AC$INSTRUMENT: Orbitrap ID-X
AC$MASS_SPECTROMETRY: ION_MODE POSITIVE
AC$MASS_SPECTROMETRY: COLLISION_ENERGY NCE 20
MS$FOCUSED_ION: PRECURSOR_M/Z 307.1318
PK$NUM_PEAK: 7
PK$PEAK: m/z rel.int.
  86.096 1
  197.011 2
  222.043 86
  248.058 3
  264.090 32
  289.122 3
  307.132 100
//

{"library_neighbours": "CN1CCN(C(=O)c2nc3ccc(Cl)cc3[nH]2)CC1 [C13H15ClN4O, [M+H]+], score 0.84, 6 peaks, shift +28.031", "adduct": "[M+H]+", "neutral_mass": "306.1247", "formula": "C15H19ClN4O", "fragments": "264.090 C13H15ClN3O+; 222.043 C10H9ClN3O+", "rdbe": "8", "name": "1-{6-CHLOROIMIDAZO[1,2-A]PYRIDINE-2-CARBONYL}-4-PROPYLPIPERAZINE", "smiles": "CCCN1CCN(C(=O)c2cn3cc(Cl)ccc3n2)CC1"}
